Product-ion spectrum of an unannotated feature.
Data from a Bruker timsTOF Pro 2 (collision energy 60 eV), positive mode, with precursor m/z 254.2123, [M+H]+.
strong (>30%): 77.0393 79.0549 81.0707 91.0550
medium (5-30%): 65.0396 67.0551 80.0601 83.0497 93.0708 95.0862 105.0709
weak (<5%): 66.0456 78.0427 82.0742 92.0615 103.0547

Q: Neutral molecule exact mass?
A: 253.2042
Q: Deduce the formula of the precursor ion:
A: C15H28NO2+
Q: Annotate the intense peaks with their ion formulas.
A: 81.0707 C6H9+; 79.0549 C6H7+; 77.0393 C6H5+
Q: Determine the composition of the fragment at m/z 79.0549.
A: C6H7+
Q: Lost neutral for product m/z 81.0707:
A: C9H19NO2
Q: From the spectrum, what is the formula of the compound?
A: C15H27NO2
Q: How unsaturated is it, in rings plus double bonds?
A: 3
Q: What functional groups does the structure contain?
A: alcohol; secondary amine
Q: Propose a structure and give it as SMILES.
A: OC1CCCCCC1NC1CCC12CCOCC2
